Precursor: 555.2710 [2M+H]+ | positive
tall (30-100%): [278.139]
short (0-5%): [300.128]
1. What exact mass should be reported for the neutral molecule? 277.1314
2. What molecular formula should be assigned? C15H19NO4
3. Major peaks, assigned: 278.139 C15H20NO4+
4. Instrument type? Bruker timsTOF Pro 2
5. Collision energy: 20 eV
6. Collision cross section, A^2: 231.2
